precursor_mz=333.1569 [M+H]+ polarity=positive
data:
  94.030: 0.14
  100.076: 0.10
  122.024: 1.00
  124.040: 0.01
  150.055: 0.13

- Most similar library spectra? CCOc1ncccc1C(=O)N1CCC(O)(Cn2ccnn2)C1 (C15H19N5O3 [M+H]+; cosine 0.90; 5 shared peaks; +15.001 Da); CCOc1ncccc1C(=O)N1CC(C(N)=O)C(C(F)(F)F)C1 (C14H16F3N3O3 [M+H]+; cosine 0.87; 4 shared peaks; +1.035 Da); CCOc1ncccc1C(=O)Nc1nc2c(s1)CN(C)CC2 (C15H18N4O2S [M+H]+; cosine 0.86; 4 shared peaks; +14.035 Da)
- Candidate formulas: C19H19F3N2 (-1.2 ppm), C16H20N4O4 (+3.5 ppm), C14H22F2N4OS (+4.2 ppm), C18H27Cl2F (+6.7 ppm), C15H24O8 (+7.5 ppm); 48 CHNOPSFCl formulas within 10 ppm
- Suggest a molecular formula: C16H20N4O4
- Formula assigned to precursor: C16H21N4O4+
- Ring/double-bond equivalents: 9
- Can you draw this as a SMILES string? CCOc1ncccc1C(=O)N1CCOC(C)C1c1nc(C)no1
- MS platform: Bruker timsTOF Pro 2
- Energy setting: 40 eV
- Collision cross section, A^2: 175.2
